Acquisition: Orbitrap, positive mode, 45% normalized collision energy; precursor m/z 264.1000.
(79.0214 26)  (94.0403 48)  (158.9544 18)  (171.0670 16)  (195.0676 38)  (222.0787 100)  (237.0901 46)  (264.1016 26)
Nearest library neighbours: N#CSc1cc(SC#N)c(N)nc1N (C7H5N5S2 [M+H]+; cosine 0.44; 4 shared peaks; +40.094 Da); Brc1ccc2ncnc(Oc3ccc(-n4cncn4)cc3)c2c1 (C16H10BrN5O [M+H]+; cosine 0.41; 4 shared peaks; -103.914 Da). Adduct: [M+H-H2O]+. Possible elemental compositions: C11H20ClNO5 (+1.0 ppm), C15H14F3NO (+1.9 ppm), C12H15F4NO2 (-2.1 ppm), C13H11N7O (+2.8 ppm), C5H15F4N7S (-4.6 ppm); 15 CHNOPSFCl formulas within 5 ppm. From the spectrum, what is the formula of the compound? C13H11N7O. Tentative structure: Nc1nccnc1C(=O)Nc1ccccc1-c1ncn[nH]1.
